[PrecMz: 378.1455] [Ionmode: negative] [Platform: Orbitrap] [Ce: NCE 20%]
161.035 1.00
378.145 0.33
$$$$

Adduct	[M-H]-
Formula	C21H21N3O4
Precursor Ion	C21H20N3O4-
Smiles	COc1cccc(C2(NC(=O)CCn3c(=O)[nH]c(=O)c4ccccc43)CC2)c1
